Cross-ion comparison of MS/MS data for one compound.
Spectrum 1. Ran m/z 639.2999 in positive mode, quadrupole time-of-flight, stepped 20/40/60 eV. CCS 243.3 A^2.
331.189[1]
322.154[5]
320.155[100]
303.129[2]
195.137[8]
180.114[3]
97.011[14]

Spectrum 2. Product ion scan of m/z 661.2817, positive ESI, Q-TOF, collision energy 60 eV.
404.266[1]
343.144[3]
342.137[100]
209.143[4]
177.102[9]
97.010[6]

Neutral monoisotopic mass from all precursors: 319.1463 from 639.2999 as [2M+H]+, 319.1462 from 661.2817 as [2M+Na]+.
FORMULA: C15H21N5OS
FRAGMENTS: from the [2M+Na]+ precursor, 342.137 C15H21N5NaOS+; 97.010 C5H5S+
SMILES: CC(N)C1CCCN(C(=O)c2cn(Cc3cccs3)nn2)C1
